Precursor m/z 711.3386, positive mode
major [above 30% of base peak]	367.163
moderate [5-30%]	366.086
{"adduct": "[2M+Na]+", "formula": "C19H24N2O4", "precursor_ion": "C38H48N4NaO8+", "rdbe": "9", "instrument": "Bruker timsTOF Pro 2", "collision_energy": "20 eV", "ccs": "271.8"}
